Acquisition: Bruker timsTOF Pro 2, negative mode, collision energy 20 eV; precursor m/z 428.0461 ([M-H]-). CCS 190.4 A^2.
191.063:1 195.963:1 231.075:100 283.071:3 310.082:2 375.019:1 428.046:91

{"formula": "C18H15ClF3N3O2S", "smiles": "Cc1ccc(C(=O)NCC(F)(F)F)cc1NCc1cnoc1-c1ccc(Cl)s1", "name": "3-({[5-(5-chlorothiophen-2-yl)-1,2-oxazol-4-yl]methyl}amino)-4-methyl-N-(2,2,2-trifluoroethyl)benzamide"}
